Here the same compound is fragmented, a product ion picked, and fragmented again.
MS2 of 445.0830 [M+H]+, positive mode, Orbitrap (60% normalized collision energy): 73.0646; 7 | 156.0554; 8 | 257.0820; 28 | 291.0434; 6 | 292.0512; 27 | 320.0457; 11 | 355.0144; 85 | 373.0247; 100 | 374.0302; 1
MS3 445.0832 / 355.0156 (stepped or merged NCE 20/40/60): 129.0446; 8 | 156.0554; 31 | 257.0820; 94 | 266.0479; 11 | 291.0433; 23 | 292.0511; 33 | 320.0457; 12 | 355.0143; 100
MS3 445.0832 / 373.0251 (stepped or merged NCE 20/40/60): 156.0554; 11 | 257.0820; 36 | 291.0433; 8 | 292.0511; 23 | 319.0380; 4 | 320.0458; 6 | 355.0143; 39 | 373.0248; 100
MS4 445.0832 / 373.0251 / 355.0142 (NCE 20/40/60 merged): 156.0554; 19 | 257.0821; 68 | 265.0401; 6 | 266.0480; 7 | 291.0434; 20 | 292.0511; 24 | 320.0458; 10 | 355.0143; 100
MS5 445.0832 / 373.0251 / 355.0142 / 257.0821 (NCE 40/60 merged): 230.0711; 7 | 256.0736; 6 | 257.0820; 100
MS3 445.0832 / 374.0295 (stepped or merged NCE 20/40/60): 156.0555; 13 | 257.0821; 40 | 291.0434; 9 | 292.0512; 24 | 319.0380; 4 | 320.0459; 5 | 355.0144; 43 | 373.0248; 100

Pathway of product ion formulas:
C21H19Cl2N4O3+, minus C4H10O2 gives C17H9Cl2N4O+
C21H19Cl2N4O3+, minus C4H8O gives C17H11Cl2N4O2+, minus H2O gives C17H9Cl2N4O+, minus CCl2O gives C16H9N4+
{"formula": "C21H18Cl2N4O3", "smiles": "COCC(C)OC(=O)c1c(N)n(-c2cc(Cl)cc(Cl)c2)c2nc3ccccc3nc12", "name": "2-methoxy-1-methylethyl 2-amino-1-(3,5-dichlorophenyl)-1H-pyrrolo[2,3-b]quinoxaline-3-carboxylate"}
